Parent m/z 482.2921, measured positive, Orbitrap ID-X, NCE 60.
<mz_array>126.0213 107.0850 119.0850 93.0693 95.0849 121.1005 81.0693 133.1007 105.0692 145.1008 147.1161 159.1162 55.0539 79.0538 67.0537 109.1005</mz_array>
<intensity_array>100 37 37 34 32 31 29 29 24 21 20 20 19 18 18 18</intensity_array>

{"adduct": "[M+H-H2O]+", "neutral_mass": "499.2968", "formula": "C26H45NO6S", "fragments": "126.0213 C2H8NO3S+; 119.0850 C9H11+; 107.0850 C8H11+", "np_class": "Terpenoids / Steroids / Cholane steroids", "smiles": "CC(CCC(=O)NCCS(=O)(=O)O)C1CCC2C3C(O)CC4CC(O)CCC4(C)C3CCC12C"}
